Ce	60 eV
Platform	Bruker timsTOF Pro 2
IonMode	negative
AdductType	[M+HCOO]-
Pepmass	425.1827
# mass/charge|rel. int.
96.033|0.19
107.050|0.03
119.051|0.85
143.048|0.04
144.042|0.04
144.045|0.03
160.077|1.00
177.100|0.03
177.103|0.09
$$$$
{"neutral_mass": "380.1848", "formula": "C21H24N4O3", "smiles": "C1CN(c2cc(CNC(=O)NC(C)c3cc4ccccc4o3)ccn2)CCO1"}
